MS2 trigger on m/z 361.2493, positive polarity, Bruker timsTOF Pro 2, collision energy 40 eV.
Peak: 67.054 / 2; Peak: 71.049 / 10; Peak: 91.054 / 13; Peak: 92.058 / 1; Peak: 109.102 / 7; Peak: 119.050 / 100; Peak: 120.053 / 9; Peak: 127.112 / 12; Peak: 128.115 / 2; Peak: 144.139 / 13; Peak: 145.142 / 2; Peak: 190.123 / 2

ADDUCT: [M+H]+
NEUTRAL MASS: 360.2413
FORMULA: C21H32N2O3
SMILES: Cc1ccccc1C(=O)NC(C(=O)NC(C)CCC1CCCO1)C(C)C
